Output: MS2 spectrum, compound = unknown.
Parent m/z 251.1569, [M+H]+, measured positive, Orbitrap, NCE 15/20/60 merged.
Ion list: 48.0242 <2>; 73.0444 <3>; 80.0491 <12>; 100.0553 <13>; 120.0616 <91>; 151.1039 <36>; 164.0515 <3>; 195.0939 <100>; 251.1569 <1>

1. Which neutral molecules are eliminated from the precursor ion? C4H8 (butene) to 195.0939; C5H8O2 (C5H8O2 (Boc group as isobutene + CO2)) to 151.1039
2. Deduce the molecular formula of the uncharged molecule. C11H20F2N2O2
3. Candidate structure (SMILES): CNCC1CC(F)(F)CN1C(=O)OC(C)(C)C
